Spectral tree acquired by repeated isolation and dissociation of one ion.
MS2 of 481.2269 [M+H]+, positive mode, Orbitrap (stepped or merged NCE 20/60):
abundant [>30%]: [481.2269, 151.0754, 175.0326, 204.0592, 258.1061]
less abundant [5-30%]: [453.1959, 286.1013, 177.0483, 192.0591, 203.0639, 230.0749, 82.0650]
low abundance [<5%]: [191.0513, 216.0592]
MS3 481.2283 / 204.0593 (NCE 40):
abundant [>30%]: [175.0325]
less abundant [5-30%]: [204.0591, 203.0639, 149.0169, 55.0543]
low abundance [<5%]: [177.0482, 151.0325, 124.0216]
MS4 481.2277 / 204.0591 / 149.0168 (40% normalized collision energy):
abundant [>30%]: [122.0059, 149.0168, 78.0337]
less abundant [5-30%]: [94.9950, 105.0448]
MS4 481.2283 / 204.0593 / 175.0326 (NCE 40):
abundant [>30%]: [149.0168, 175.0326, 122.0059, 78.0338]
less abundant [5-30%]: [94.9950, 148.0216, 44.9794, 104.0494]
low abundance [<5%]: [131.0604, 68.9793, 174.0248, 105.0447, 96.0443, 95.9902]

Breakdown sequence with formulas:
C26H33N4O3S+, minus C16H23NO3 gives C10H10N3S+, minus C3H5N gives C7H5N2S+
C26H33N4O3S+, minus C16H23NO3 gives C10H10N3S+, minus CH3N gives C9H7N2S+
Which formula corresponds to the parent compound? C26H32N4O3S. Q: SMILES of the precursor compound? COc1cc(CNC(=O)C2CCN(c3nc(C4CCC4)nc4csc(C)c34)CC2)cc(OC)c1. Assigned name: 1-{2-CYCLOBUTYL-5-METHYLTHIENO[3,4-D]PYRIMIDIN-4-YL}-N-[(3,5-DIMETHOXYPHENYL)METHYL]PIPERIDINE-4-CARBOXAMIDE.
